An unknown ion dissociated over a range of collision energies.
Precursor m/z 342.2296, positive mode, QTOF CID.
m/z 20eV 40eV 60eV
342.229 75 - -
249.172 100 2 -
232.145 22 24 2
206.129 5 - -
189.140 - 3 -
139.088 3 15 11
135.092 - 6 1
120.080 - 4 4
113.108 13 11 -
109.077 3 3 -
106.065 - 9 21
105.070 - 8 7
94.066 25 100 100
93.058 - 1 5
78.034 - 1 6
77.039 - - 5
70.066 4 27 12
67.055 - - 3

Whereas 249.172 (C13H21N4O+) is the most intense fragment under gentle conditions, 94.066 (C6H8N+) prevails under harsh ones.
ADDUCT: [M+H]+
FORMULA: C19H27N5O
SMILES: N(C(=O)NCc1ccn(C)c1)C1CCN(CCc2ccncc2)CC1
